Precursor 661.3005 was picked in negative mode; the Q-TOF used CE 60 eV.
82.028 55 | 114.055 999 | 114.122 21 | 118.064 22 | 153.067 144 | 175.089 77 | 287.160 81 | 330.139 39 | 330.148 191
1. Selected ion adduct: [2M-H]-
2. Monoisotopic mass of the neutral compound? 331.1532
3. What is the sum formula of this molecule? C17H21N3O4
4. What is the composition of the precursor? C34H41N6O8-
5. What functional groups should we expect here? carboxylic acid, amide, urea, benzene ring, pyrrolidine
6. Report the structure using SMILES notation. O=C(O)C1CCCN1C(=O)CN1CCC(c2ccccc2)NC1=O
